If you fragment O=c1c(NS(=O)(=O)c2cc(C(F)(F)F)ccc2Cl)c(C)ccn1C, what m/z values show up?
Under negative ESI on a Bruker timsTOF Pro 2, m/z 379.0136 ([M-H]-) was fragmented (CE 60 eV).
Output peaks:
194.9833 27
178.9920 60
137.0718 370 C7H9N2O-
131.0123 27
122.0482 999 C6H6N2O-
